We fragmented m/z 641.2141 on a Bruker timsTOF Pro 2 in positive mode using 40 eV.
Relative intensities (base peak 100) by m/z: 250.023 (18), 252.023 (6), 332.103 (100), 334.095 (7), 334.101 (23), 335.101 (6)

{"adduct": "[2M+Na]+", "neutral_mass": "309.1132", "formula": "C16H20ClNO3", "fragments": "250.023 C10H10ClNNaO3+", "smiles": "N(CCC(=O)OC1CCCCC1)C(=O)c1ccc(Cl)cc1"}
